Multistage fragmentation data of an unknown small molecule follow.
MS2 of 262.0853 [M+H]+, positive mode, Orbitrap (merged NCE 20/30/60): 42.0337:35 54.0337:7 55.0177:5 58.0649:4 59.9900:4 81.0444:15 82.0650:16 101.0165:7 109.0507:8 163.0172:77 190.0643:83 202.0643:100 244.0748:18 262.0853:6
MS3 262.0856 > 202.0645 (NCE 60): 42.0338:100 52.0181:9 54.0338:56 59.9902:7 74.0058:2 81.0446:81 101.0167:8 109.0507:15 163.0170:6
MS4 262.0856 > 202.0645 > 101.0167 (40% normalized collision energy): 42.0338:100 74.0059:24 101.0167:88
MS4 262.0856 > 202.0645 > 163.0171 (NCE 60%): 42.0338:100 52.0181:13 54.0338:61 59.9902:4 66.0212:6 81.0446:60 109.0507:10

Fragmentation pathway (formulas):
C9H16N3O4S+ -(C2H4O2)-> C7H12N3O2S+ -(C4H7NO2)-> C3H5N2S+
Formula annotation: C9H15N3O4S
Annotated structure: CCN(CCC(=O)O)S(=O)(=O)c1cn(C)cn1
